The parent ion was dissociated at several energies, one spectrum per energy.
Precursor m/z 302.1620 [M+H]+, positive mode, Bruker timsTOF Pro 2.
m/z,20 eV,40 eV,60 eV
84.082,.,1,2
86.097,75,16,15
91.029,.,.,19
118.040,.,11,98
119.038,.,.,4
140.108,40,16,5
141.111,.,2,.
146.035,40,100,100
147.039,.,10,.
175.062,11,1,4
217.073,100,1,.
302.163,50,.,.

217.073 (C10H9N4O2+) dominates at low energy and 146.035 (C7H4N3O+) at high energy.
Major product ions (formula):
217.073 C10H9N4O2+; 175.062 C8H7N4O+; 146.035 C7H4N3O+; 140.108 C8H14NO+; 118.040 C6H4N3+; 86.097 C5H12N+
Write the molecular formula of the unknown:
C15H19N5O2
Propose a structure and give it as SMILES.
C1CCN(C(=O)CCNC(=O)c2cnc3[nH]ncc3c2)CC1
